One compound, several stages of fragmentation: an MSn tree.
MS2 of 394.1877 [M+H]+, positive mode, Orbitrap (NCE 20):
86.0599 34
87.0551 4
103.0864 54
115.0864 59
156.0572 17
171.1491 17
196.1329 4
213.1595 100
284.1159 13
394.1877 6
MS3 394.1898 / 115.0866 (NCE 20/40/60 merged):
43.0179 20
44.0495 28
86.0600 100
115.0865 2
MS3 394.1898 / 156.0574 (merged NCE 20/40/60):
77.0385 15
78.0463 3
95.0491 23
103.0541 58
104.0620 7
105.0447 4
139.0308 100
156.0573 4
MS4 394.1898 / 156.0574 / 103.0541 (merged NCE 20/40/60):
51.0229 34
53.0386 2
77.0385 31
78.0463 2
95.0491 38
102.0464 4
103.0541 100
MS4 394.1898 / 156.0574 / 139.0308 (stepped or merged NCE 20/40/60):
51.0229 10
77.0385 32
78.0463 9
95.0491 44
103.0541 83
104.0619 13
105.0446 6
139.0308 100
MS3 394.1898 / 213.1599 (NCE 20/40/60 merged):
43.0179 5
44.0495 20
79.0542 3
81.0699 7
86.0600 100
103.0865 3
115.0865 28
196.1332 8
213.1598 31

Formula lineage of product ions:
C20H29ClN3O3+, minus C15H18ClNO2 gives C5H11N2O+
C20H29ClN3O3+, minus C12H18N2O3 gives C8H11ClN+, minus ClH4N gives C8H7+
C20H29ClN3O3+, minus C12H18N2O3 gives C8H11ClN+, minus H3N gives C8H8Cl+
C20H29ClN3O3+, minus C9H8ClNO gives C11H21N2O2+
- Provide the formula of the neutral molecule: C20H28ClN3O3
- SMILES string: CC(=O)N1CCN(C(=O)NCCc2ccc(Cl)cc2)CCC12CCOCC2
